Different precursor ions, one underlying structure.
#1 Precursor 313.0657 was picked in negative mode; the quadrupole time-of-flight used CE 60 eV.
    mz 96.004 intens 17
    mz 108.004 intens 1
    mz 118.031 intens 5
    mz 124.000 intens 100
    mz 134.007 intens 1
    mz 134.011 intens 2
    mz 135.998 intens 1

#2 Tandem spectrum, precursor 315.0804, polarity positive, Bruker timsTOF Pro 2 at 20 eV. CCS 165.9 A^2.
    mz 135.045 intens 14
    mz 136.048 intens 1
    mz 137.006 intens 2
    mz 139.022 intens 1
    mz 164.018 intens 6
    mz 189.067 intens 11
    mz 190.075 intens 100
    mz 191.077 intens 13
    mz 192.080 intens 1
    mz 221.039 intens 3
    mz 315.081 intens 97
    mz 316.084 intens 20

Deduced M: 314.0730 from 313.0657 as [M-H]-; 314.0731 from 315.0804 as [M+H]+.
Based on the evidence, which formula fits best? C16H14N2O3S. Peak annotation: from the [M+H]+ precursor, 221.039 C10H9N2O2S+, 190.075 C10H10N2O2+, 189.067 C10H9N2O2+. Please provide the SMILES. COc1ccccc1-c1nnc(CSc2ccccc2O)o1.
